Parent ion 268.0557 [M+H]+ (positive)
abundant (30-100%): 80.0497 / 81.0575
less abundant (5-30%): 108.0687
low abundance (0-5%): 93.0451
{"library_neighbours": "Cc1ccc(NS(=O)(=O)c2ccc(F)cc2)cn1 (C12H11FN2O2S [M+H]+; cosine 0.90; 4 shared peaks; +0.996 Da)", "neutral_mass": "267.0478", "formula": "C11H10FN3O2S", "fragments": "108.0687 C6H8N2+, 80.0497 C5H6N+", "rdbe": "8", "groups": "sulfonamide, pyridine, aryl fluoride", "smiles": "Cc1ccnc(NS(=O)(=O)c2cncc(F)c2)c1", "name": "5-fluoro-N-(4-methylpyridin-2-yl)pyridine-3-sulfonamide", "instrument": "Bruker timsTOF Pro 2", "collision_energy": "60 eV", "ccs": "156.2"}
